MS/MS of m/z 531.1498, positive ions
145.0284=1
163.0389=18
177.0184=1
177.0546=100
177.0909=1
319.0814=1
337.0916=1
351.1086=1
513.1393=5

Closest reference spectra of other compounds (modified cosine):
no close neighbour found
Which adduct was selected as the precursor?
[M+H]+
What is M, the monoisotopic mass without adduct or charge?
530.1424
Candidate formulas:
C26H26O12 (+0.2 ppm), C18H36ClFO10S2 (+0.5 ppm), C35H24ClFO2 (-4.5 ppm); 300 CHNOPSFCl formulas within 5 ppm
Elemental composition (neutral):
C26H26O12
Diagnostic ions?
163.0389 = caffeoyl acylium
Notes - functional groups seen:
carboxylic acid, ester, phenol, alcohol, methoxy, benzene ring
Write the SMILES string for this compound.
COc1ccc(C=CC(=O)OC2C(O)CC(O)(C(=O)O)CC2OC(=O)C=Cc2ccc(O)c(O)c2)cc1O
Which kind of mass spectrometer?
Orbitrap ID-X
Collision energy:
NCE 15
